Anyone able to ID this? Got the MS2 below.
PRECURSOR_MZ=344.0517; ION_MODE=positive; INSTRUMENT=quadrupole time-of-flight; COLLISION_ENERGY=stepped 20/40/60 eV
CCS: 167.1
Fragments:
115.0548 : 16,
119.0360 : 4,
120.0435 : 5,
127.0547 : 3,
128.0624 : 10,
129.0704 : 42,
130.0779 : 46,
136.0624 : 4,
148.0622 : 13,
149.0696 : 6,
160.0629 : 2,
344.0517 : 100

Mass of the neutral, [M+H]+ basis: 344.0517 - 1.0073 = 343.0444 Da
Elemental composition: C15H14BrN5, +3.4 ppm, RDBE 11.
Major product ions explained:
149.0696 C6H7N5+, loss of C9H8Br
148.0622 C6H6N5+, loss of C9H9Br
136.0624 C5H6N5+, loss of C10H9Br
130.0779 C10H10+, loss of C5H5BrN5
129.0704 C10H9+, loss of C5H6BrN5
128.0624 C10H8+, loss of C5H7BrN5
120.0435 C5H4N4+, loss of C10H11BrN
119.0360 C5H3N4+, loss of C10H12BrN
115.0548 C9H7+, loss of C6H8BrN5
Fragmentation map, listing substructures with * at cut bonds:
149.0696 *CN(*)c1ncnc2[nH]ncc12
148.0622 *CN(*)c1ncnc2[nH]ncc12
136.0624 *N(*)c1ncnc2[nH]ncc12
120.0435 *c1ncnc2[nH]ncc12
These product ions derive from Brc1ccccc1C1CCCN1c1ncnc2[nH]ncc12, molecular formula C15H14BrN5.
